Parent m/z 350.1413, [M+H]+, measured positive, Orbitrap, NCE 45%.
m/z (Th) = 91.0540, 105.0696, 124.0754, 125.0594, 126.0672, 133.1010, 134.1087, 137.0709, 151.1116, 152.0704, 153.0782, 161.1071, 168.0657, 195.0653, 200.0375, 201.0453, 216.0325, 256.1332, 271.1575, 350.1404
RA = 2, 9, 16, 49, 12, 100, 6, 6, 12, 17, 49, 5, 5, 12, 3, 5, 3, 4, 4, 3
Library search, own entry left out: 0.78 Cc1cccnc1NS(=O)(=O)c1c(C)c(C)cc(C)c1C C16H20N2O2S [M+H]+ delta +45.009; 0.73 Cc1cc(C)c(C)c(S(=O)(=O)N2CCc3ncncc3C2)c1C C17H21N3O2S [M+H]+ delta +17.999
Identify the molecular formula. C18H23NO4S
Which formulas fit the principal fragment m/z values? 153.0782 C8H11NO2+; 133.1010 C10H13+; 125.0594 C7H9O2+
Single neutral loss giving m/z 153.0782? C10H13O2S
functional_groups: methoxy, aniline nitrogen, sulfonamide, benzene ring
Enter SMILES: COc1cc(NS(=O)(=O)c2c(C)c(C)cc(C)c2C)cc(OC)c1
Q: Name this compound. N-(3,5-dimethoxyphenyl)-2,3,5,6-tetramethylbenzenesulfonamide
